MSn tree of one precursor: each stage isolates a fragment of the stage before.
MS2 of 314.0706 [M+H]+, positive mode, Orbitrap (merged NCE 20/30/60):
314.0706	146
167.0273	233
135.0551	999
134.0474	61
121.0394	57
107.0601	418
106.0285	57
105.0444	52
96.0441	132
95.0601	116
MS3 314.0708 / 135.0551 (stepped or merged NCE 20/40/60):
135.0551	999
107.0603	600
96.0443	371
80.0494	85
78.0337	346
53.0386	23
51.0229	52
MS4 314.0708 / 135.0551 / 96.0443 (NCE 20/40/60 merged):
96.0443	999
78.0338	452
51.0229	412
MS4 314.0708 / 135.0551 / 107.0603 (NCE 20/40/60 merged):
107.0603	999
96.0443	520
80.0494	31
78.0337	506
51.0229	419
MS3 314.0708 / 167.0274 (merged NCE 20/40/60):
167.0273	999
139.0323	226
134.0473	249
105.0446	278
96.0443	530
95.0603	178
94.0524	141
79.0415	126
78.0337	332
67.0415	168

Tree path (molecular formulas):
C14H12N5O2S+, minus C7H5N3OS gives C7H7N2O+, minus C2HN gives C5H6NO+
C14H12N5O2S+, minus C7H5N3OS gives C7H7N2O+, minus CO gives C6H7N2+
C14H12N5O2S+, minus C7H5N3O gives C7H7N2OS+
What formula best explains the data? C14H11N5O2S. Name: N-(2-pyridinyl)-2-[[5-(3-pyridinyl)-1,3,4-oxadiazol-2-yl]thio]acetamide. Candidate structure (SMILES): O=C(CSc1nnc(-c2cccnc2)o1)Nc1ccccn1.
